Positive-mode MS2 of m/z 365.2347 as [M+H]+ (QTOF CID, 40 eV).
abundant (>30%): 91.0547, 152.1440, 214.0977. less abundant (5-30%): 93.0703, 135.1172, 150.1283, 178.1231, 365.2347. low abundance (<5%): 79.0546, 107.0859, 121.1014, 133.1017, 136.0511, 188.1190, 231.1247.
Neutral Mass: 364.2263
Precursor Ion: C22H29N4O+
Formula: C22H28N4O
Smiles: Cc1cc(NC(=O)N2CC3CC4CC(C3)CC2C4)n(Cc2ccccc2)n1
